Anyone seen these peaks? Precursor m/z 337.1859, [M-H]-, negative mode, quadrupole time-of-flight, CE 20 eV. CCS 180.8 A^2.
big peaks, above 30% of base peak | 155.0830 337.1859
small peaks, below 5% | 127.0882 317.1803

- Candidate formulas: C14H25F3N4O2 (+0.6 ppm), C16H31FO4S (+1.4 ppm), C12H30N6OS2 (+2.7 ppm), C11H27ClN8O2 (-4.1 ppm), C12H24F6N4 (+7.9 ppm); 28 CHNOPSFCl formulas within 10 ppm
- Give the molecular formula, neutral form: C14H25F3N4O2
- Major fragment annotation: 155.0830 C7H11N2O2-
- What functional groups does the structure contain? amide; tertiary amine; urea; piperazine; trifluoromethyl
- Connectivity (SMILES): CC1CN(C(=O)NCC(=O)NC(C)(C)C)CCN1CC(F)(F)F
